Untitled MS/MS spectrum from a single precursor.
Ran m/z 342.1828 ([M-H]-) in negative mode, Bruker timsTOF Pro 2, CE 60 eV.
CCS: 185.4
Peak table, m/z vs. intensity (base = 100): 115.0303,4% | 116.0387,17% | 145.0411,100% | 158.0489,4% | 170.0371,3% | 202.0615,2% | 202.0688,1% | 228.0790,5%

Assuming [M-H]-, what neutral mass results? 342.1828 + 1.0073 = 343.1901 Da.
39 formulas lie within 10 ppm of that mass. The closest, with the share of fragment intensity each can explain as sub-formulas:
C19H25N3O3 +1.4 ppm, 99%
C17H30NO4P -3.4 ppm, 98%
C18H30ClNO3 -3.9 ppm, 98%
C15H21N9O +9.2 ppm, 99%
Fragment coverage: C19H25N3O3 equals C15H21N9O. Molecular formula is C19H25N3O3 (+1.4 ppm, RDBE 9).
Assign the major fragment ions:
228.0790 C12H10N3O2-, loss of C7H14O
170.0371 C9H4N3O-, loss of C10H20O2
145.0411 C8H5N2O-, loss of C11H19NO2
116.0387 C7H4N2-, loss of C12H20NO3
115.0303 C7H3N2-, loss of C12H21NO3
Fragment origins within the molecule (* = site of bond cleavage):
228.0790 *CC(*)N(C)C(=O)c1n[nH]c2ccccc2c1=O
145.0411 *c1n[nH]c2ccccc2c1=O
Compound: N-(2,2-diethyl-3-methoxycyclobutyl)-N-methyl-4-oxo-1,4-dihydrocinnoline-3-carboxamide. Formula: C19H25N3O3. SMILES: CCC1(CC)C(OC)CC1N(C)C(=O)c1n[nH]c2ccccc2c1=O.
